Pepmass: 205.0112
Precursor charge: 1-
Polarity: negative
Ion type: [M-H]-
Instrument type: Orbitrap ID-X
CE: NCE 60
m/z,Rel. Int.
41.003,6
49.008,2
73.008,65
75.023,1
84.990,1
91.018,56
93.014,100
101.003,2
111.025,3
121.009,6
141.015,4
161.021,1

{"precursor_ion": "C8H4F3O3-", "formula": "C8H5F3O3", "groups": "carboxylic acid, benzene ring, aryl fluoride", "smiles": "C(F)(F)Oc1ccc(C(=O)O)cc1F", "name": "4-(difluoromethoxy)-3-fluorobenzoic acid"}
